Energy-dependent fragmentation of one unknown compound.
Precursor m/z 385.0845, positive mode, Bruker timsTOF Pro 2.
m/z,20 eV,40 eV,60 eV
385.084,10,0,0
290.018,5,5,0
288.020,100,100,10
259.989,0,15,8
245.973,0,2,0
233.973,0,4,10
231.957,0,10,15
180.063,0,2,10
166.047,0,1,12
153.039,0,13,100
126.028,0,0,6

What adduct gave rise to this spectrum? [M+H]+
Which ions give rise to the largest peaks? 288.020 C12H13BrF2N+; 259.989 C10H9BrF2N+; 231.957 C8H5BrF2N+
Composition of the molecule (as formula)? C16H19BrF2N4
SMILES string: Fc1cc(Br)c(CNCc2cc[nH]n2)c(N2CCCCC2)c1F
What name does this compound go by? {[6-bromo-3,4-difluoro-2-(piperidin-1-yl)phenyl]methyl}[(1H-pyrazol-3-yl)methyl]amine
